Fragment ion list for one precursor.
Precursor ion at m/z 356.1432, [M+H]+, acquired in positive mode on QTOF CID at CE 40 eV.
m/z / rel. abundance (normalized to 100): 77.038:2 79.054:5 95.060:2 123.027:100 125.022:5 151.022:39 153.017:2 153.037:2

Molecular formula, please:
C19H21N3O2S
Best-matching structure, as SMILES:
O=C(Nc1ccccn1)C1CCN(C(=O)c2sccc2C2CC2)CC1
